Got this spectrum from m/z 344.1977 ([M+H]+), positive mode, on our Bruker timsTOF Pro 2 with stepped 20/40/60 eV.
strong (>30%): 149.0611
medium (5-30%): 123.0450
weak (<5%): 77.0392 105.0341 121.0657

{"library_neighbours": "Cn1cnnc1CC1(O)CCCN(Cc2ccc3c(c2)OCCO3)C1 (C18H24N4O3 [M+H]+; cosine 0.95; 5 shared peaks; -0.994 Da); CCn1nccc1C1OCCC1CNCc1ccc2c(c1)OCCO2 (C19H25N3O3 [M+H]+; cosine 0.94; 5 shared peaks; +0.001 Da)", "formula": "C19H25N3O3", "fragments": "149.0611 C9H9O2+; 123.0450 C7H7O2+; 121.0657 C8H9O+; 77.0392 C6H5+", "diagnostic_ions": "77.0392 = phenyl", "groups": "secondary amine, benzene ring, pyrazole", "smiles": "C(C)(C)n1nccc1C1OCCC1NCc1ccc2c(c1)OCCO2"}
